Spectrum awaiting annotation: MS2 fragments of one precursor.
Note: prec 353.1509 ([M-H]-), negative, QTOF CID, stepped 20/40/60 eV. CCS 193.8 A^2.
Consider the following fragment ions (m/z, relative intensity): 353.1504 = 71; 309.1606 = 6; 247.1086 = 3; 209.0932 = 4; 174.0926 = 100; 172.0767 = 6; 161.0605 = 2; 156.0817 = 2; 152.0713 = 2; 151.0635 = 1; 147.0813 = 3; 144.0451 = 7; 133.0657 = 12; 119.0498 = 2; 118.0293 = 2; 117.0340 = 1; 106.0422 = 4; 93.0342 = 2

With [M-H]- as the ion type, we get M = 353.1509 + 1.0073 = 354.1582.
Note: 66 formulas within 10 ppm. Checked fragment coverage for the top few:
C20H22N2O4 +0.6 ppm, 99%
C13H22N8O2S -1.3 ppm, 99%
C17H23FN2O5 -2.6 ppm, 99%
C15H23ClN6O2 +3.0 ppm, 95%
C13H19FN8O3 +5.0 ppm, 96%
Fragment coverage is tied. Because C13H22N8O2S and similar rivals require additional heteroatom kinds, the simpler C20H22N2O4 is chosen (+0.6 ppm; RDBE 11).
Fragment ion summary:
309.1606 C19H21N2O2-, loss of carbon dioxide (CO2)
174.0926 C11H12NO-, loss of C9H9NO3
172.0767 C11H10NO-, loss of C9H11NO3
144.0451 C9H6NO-, loss of C11H15NO3
133.0657 C9H9O-, loss of C11H12N2O3
So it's COC(=O)c1c(C)[nH]c(C(=O)N(C)C(C)c2cc3ccccc3o2)c1C, which fits C20H22N2O4.
